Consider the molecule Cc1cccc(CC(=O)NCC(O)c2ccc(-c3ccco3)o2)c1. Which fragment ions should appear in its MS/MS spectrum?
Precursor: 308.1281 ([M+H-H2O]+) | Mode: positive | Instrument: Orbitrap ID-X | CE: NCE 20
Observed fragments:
|ProductMz|abundance|assignment|
|-----|-----|-----|
|105.0698|0.171|C8H9+|
|148.0757|0.037|C9H10NO+|
|158.0601|0.052|C10H8NO+|
|176.0706|1.000|C10H10NO2+|
|308.1281|0.036|C19H18NO3+|
